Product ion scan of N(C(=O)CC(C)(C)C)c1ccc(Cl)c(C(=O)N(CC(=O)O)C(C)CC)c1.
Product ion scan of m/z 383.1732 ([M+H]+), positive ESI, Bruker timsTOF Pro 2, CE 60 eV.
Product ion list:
mz: 71.086 h: 3 label: C5H11+
mz: 90.034 h: 17 label: C6H4N+
mz: 99.000 h: 16
mz: 99.081 h: 7 label: C6H11O+
mz: 126.011 h: 100 label: C6H5ClN+
mz: 126.995 h: 2
mz: 154.006 h: 57 label: C7H5ClNO+
mz: 154.991 h: 4
mz: 168.022 h: 3 label: C8H7ClNO+
mz: 252.079 h: 17 label: C13H15ClNO2+
CCS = 193.3
